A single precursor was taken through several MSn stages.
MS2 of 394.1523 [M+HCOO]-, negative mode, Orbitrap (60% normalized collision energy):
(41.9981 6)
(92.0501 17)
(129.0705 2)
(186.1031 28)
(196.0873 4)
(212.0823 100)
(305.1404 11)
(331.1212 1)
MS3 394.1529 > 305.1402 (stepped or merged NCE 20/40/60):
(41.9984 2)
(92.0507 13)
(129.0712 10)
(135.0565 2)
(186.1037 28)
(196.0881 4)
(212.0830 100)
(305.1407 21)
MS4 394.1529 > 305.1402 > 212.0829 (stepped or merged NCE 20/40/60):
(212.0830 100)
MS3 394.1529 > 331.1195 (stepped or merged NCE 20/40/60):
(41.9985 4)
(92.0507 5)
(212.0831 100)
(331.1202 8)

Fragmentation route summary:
C20H20N5O4- -(C2H3NO3)-> C18H17N4O- -(C6H7N)-> C12H10N3O-
C20H20N5O4- -(CH5NO2)-> C19H15N4O2-
FORMULA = C19H19N5O2
SMILES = Cc1cc(C)cc(-c2cc(NC(=O)c3ccc(NC(N)=O)cc3)n[nH]2)c1
